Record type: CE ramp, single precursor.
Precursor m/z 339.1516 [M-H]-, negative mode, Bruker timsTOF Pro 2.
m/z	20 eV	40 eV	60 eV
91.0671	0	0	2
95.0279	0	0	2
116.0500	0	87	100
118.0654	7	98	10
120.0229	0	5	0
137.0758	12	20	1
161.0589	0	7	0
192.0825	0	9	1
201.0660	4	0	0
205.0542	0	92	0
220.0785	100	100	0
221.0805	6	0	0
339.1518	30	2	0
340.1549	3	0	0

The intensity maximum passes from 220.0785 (C12H11FNO2-) at low energy to 116.0500 (C8H6N-) at high energy.
{"fragments": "220.0785 C12H11FNO2-; 205.0542 C11H8FNO2-; 137.0758 C9H10F-; 118.0654 C8H8N-; 116.0500 C8H6N-", "formula": "C20H21FN2O2", "smiles": "CC(C)(C(=O)NCC(=O)N1CCc2ccccc21)c1cccc(F)c1"}
